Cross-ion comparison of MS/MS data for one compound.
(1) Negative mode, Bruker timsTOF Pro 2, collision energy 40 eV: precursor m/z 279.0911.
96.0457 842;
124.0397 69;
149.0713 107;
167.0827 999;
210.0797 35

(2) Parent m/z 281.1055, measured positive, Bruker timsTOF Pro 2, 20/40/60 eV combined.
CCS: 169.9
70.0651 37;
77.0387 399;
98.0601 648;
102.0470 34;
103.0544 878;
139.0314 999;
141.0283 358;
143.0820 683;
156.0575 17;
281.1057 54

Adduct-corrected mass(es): 280.0984 from 279.0911 as [M-H]-; 280.0982 from 281.1055 as [M+H]+.
Based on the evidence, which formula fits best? C14H17ClN2O2
Key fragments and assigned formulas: from the [M-H]- precursor, 210.0797 C13H10N2O-, 167.0827 C8H11N2O2-, 149.0713 C8H9N2O-, 124.0397 C6H6NO2-, 96.0457 C5H6NO-
Structural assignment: Clc1ccccc1C(C)NC(=O)C1CCCC(=O)N1
